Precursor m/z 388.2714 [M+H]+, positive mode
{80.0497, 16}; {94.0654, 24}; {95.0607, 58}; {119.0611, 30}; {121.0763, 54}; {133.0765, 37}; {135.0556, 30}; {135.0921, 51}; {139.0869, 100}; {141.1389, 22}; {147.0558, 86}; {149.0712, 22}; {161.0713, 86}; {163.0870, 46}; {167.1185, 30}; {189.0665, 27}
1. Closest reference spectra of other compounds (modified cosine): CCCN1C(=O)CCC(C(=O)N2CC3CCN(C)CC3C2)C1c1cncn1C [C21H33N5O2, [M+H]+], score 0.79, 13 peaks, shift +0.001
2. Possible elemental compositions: C13H35ClFN9O (+1.1 ppm), C21H33N5O2 (+1.8 ppm), C21H41NOS2 (+3.0 ppm), C16H33F4N5O (+5.2 ppm), C18H34F5N3 (-8.2 ppm); 20 CHNOPSFCl formulas within 10 ppm
3. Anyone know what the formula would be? C21H33N5O2
4. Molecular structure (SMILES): CCCN1C(=O)CCC(C(=O)N2C3CCC2CN(C)CC3)C1c1cncn1C
5. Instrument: Bruker timsTOF Pro 2
6. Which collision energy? 60 eV
7. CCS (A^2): 191.3
